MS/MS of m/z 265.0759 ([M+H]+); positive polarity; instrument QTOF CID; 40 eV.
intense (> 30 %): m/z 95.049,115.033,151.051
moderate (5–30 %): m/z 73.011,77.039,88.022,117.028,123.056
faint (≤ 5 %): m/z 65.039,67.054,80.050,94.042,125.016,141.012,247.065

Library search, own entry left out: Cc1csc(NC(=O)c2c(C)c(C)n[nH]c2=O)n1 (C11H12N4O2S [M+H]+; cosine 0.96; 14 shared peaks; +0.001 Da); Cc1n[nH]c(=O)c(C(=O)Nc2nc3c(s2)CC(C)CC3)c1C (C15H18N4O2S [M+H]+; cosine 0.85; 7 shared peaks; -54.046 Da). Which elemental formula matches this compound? C11H12N4O2S. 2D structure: Cc1cnc(NC(=O)c2c(C)c(C)n[nH]c2=O)s1.
